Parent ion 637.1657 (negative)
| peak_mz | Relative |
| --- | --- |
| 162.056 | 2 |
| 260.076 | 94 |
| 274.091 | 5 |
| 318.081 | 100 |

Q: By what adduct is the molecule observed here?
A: [2M-H]-
Q: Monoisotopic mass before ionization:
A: 319.0878
Q: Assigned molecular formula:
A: C16H17NO4S
Q: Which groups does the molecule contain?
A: carboxylic acid; amide; benzene ring; thiophene
Q: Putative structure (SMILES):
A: CC(C(=O)NCc1cccc(OCC(=O)O)c1)c1cccs1
Q: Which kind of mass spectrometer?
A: Bruker timsTOF Pro 2
Q: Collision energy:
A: 40 eV
Q: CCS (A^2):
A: 237.5
